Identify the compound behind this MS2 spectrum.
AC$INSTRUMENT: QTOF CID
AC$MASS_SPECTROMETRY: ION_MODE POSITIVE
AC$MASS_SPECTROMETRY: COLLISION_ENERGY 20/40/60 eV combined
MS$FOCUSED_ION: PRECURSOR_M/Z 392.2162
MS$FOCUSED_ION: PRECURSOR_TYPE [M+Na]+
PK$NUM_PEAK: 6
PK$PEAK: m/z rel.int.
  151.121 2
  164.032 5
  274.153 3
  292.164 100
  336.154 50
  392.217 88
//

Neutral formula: C18H31N3O5. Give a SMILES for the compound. CC(C)(C)OC(=O)NC1CCCCCC1NC(=O)CCN1CCOC1=O.
